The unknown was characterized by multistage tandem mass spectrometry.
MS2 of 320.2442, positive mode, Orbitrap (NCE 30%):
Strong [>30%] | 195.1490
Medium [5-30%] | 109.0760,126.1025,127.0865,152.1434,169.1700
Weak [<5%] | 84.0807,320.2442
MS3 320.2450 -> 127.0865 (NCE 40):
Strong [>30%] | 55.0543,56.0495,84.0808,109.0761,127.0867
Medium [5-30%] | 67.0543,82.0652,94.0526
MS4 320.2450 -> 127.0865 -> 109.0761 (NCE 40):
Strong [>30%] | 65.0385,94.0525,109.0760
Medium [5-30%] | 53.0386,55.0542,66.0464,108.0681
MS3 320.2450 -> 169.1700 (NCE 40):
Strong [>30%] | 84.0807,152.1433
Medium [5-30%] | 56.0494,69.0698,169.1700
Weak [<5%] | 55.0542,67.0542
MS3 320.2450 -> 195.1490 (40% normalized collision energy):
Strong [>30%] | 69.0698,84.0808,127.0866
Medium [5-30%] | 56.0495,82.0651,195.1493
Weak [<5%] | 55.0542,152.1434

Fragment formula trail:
C17H30N5O+ -(C11H19N3)-> C6H11N2O+ -(H2O)-> C6H9N2+
C17H30N5O+ -(C7H9N3O)-> C10H21N2+
C17H30N5O+ -(C6H11N3)-> C11H19N2O+
Anyone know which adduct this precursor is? [M+H]+
Formula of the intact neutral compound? C17H29N5O
SMILES: C1CN(C2CCCC2)CCC1NC(=O)NCc1cc(CC)n[nH]1
